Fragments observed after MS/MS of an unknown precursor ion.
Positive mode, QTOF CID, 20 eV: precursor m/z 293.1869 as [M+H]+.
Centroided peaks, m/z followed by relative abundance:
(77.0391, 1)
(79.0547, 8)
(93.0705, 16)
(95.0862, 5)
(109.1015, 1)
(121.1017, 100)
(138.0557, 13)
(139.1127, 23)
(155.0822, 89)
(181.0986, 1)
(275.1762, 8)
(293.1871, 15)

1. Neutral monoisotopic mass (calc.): 292.1787
2. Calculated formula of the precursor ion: C16H25N2O3+
3. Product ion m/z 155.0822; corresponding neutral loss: C9H14O
4. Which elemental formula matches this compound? C16H24N2O3
5. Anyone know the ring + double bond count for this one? 6
6. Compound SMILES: CC(C)c1cc(C(=O)NC2CCOC23CCCCC3)no1
